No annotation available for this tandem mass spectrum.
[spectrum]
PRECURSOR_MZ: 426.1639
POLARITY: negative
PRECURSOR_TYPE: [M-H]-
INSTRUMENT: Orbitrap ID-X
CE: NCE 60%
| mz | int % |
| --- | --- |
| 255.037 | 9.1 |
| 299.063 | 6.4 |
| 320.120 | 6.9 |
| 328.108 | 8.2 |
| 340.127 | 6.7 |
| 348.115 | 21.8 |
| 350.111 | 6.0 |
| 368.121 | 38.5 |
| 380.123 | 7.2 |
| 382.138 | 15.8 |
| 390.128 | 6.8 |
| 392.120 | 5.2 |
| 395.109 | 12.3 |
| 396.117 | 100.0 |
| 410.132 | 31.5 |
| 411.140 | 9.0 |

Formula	C23H23F2N3O3
Groups	amide; methoxy; aniline nitrogen; benzene ring; pyridine; piperidine; aryl fluoride
Smiles	COc1cc2nc(C(=O)N3CCCCC3)cc(Nc3ccc(F)c(F)c3)c2cc1OC
Name	N-(3,4-DIFLUOROPHENYL)-6,7-DIMETHOXY-2-(PIPERIDINE-1-CARBONYL)QUINOLIN-4-AMINE
